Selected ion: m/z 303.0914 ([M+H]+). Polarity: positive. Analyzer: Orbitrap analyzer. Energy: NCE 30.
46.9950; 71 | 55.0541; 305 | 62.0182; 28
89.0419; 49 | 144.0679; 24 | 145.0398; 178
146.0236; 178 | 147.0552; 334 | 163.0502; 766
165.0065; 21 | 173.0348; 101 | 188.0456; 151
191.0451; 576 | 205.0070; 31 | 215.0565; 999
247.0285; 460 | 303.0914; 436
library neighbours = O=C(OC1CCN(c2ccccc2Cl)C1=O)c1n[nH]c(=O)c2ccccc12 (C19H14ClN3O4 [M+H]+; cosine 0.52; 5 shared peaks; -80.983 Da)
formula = C14H14N4O2S
neutral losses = C4H8 (butene) to 247.0285
smiles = CCCCSc1nc(=O)c2nc3ccccc3c(=O)n2[nH]1
